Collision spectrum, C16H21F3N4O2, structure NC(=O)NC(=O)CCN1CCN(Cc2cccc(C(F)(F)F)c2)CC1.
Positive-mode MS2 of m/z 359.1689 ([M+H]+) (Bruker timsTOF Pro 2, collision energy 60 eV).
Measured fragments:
* 214.0844	4
* 159.0423	100
* 141.0667	5
* 139.0359	3
* 133.0456	2
* 109.0455	14
* 99.0923	4
* 99.0558	12
* 98.0845	5
* 97.0766	2
